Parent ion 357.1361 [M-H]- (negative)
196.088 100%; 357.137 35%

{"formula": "C21H18N4O2", "precursor_ion": "C21H17N4O2-", "smiles": "c1ccc(-c2nccn2C)cc1NC(=O)c1cc(-c2ccc(C)cc2)no1", "name": "N-[3-(1-methyl-1H-imidazol-2-yl)phenyl]-3-(4-methylphenyl)-1,2-oxazole-5-carboxamide", "instrument": "Bruker timsTOF Pro 2", "collision_energy": "20 eV", "ccs": "198.6"}
